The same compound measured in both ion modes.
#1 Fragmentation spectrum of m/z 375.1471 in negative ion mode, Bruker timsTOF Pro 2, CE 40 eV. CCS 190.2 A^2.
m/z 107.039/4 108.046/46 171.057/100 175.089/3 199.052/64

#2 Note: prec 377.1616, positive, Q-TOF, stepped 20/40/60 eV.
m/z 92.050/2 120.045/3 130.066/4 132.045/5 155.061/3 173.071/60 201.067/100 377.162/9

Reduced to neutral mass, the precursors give 376.1544 from 375.1471 as [M-H]-; 376.1543 from 377.1616 as [M+H]+.
Formula: C21H20N4O3
Fragments: from the [M-H]- precursor, 199.052 C11H7N2O2-; 175.089 C10H11N2O-; 171.057 C10H7N2O-; 108.046 C6H6NO-
Smiles: N#CCCCOc1cccc(NC(=O)CCc2nc3ccccc3c(=O)[nH]2)c1
